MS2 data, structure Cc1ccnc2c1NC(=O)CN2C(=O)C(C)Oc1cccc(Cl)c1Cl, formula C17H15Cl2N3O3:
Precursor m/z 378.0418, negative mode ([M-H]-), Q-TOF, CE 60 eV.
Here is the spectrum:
[105.045,33](C6H5N2-) [124.980,144](C6H2ClO-) [132.057,475](C7H6N3-) [147.045,26](C9H7O2-) [160.051,250](C8H6N3O-) [160.957,1000](C6H3Cl2O-) [162.067,538](C8H8N3O-) [174.066,32](C9H8N3O-) [216.079,79](C11H10N3O2-)
CCS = 185.2
